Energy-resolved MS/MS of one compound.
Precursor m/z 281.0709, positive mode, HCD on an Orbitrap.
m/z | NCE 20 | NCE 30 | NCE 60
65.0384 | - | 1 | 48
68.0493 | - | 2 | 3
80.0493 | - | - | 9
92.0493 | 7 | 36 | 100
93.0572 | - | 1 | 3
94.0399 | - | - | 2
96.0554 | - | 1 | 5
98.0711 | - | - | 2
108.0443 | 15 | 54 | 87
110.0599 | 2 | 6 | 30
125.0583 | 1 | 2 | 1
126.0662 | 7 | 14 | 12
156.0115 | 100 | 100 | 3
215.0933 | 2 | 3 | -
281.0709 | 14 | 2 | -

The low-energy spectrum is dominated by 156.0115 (C6H6NO2S+), the high-energy spectrum by 92.0493 (C6H6N+).
adduct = [M+H]+
formula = C11H12N4O3S
class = Benzene and substituted derivatives / Benzenesulfonamides
smiles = COc1nccnc1NS(=O)(=O)c1ccc(N)cc1
name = Sulfalene
